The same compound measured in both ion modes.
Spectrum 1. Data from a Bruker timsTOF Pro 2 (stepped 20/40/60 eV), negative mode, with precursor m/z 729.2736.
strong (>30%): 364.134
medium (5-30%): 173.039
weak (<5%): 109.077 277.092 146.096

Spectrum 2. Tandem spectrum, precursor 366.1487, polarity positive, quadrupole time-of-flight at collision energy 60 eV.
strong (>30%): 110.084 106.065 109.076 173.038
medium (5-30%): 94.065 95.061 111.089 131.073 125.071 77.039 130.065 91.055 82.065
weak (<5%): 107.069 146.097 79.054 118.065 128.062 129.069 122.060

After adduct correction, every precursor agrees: 365.1404 from 729.2736 as [2M-H]-; 365.1414 from 366.1487 as [M+H]+.
Formula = C17H23N3O4S
Fragments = from the [2M-H]- precursor, 364.134 C17H22N3O4S-; 173.039 C6H9N2O2S-
Smiles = CCC(Cc1ccc(NS(=O)(=O)c2c(C)nn(C)c2C)cc1)C(=O)O
